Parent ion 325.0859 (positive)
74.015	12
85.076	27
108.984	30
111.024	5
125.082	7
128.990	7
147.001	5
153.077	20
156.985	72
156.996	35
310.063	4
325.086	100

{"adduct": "[M+H]+", "neutral_mass": "324.0789", "formula": "C14H14ClFN4O2", "fragments": "156.985 C7H3ClFO+; 153.077 C6H9N4O+; 128.990 C6H3ClF+; 125.082 C5H9N4+; 108.984 C6H2Cl+", "smiles": "COc1ncc(NC(=O)c2ccc(F)cc2Cl)c(N(C)C)n1", "instrument": "Orbitrap ID-X, MSn scans merged into one pseudo-MS2", "collision_energy": "NCE 20/40/45/60 merged"}
